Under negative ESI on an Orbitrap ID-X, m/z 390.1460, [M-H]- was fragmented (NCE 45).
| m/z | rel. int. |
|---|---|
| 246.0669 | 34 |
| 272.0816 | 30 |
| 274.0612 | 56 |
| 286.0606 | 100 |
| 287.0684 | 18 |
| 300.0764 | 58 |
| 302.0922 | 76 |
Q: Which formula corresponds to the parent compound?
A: C22H21N3O4
Q: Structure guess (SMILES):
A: C#Cc1cccc(Nc2ncnc3cc4c(cc23)OCCOCCOCCO4)c1
Q: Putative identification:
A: Icotinib
